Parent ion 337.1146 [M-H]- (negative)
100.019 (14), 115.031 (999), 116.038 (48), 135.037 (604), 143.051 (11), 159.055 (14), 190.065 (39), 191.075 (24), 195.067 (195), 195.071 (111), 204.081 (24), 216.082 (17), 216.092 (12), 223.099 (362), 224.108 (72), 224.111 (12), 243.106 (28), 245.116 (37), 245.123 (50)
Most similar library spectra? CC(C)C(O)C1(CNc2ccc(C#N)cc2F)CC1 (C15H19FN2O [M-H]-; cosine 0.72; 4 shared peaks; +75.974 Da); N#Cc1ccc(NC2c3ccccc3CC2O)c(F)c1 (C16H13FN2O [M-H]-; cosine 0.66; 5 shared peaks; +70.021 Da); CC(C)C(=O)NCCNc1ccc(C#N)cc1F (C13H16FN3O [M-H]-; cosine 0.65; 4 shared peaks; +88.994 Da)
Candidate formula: C15H19FN4O2S
Major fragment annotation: 223.099 C13H11N4-, 195.067 C11H7N4-
Compound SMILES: CCS(=O)(=O)Nc1cc(-c2nnc3n2CCCCC3)ccc1F
Instrument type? Bruker timsTOF Pro 2
Which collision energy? 60 eV
Collision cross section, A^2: 178.5
